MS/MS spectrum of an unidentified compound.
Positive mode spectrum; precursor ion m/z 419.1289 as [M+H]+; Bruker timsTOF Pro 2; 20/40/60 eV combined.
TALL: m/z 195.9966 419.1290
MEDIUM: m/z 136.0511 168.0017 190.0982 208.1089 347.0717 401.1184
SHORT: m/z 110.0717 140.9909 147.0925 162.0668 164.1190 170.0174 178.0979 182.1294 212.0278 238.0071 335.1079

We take [M+H]+, so the intact neutral weighs 419.1289 - 1.0073 = 418.1216 Da.
Mass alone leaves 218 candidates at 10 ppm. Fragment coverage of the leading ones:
C16H21F2N4O5P -0.3 ppm, 100%
C17H21ClF2N4O4 -0.8 ppm, 100%
C15H17F3N6O5 +0.9 ppm, 100%
C16H22N2O11 -1.8 ppm, 100%
C20H20ClFN4O3 +2.0 ppm, 100%
Explained-intensity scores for C20H20ClFN4O3 and C16H22N2O11 are indistinguishable; the molecular formula is C20H20ClFN4O3 (+2.0 ppm, RDBE 12).
Fragment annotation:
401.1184 C20H19ClFN4O2+, loss of water (H2O)
347.0717 C16H13ClFN4O2+, loss of C4H8O
238.0071 C11H6ClFNO2+, loss of C9H15N3O
212.0278 C10H8ClFNO+, loss of C10H13N3O2
195.9966 C9H4ClFNO+, loss of C11H17N3O2
168.0017 C8H4ClFN+, loss of C12H17N3O3
Here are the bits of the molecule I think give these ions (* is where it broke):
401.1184 *CCCC(C*)c1cc(NC(=O)c2c(-c3c(F)cccc3Cl)noc2C)n(C)n1
347.0717 *C(*)c1cc(NC(=O)c2c(-c3c(F)cccc3Cl)noc2C)n(C)n1
238.0071 *C(=O)c1c(-c2c(F)cccc2Cl)noc1C
212.0278 *c1c(-c2c(F)cccc2Cl)noc1C
It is 3-(2-chloro-6-fluorophenyl)-5-methyl-N-[1-methyl-3-(oxan-3-yl)-1H-pyrazol-5-yl]-1,2-oxazole-4-carboxamide, C20H20ClFN4O3; SMILES string Cc1onc(-c2c(F)cccc2Cl)c1C(=O)Nc1cc(C2CCCOC2)nn1C.
